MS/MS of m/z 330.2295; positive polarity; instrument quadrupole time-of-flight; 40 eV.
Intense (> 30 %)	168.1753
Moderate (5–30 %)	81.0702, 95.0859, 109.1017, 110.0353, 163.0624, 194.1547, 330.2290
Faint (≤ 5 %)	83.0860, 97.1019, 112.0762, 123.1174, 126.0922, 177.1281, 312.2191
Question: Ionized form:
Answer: [M+H]+
Question: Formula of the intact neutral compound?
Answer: C18H27N5O
Question: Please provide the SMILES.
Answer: N#CCCn1ccc(NC(=O)N2CCCC3(CCCCC3)CC2)n1
